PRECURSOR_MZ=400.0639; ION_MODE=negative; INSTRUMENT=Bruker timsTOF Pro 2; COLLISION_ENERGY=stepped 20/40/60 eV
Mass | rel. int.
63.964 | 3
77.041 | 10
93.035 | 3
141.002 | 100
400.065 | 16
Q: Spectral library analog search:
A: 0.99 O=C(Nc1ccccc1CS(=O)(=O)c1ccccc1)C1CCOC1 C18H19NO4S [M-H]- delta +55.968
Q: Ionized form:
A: [M-H]-
Q: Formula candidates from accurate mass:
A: C18H15F4NO3S (+0.7 ppm), C18H13ClF5N3 (-1.6 ppm), C17H20ClNO6S (+3.0 ppm), C13H11ClF3N9O (-3.8 ppm), C11H24Cl2F2N3O2PS (+9.9 ppm); 203 CHNOPSFCl formulas within 10 ppm
Q: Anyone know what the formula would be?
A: C18H15F4NO3S
Q: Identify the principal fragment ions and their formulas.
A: 141.002 C6H5O2S-
Q: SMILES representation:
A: O=C(NC1CC(S(=O)(=O)c2ccccc2)C1)c1ccc(F)c(C(F)(F)F)c1
Q: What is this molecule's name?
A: 4-fluoro-N-[(1r,3r)-3-(benzenesulfonyl)cyclobutyl]-3-(trifluoromethyl)benzamide
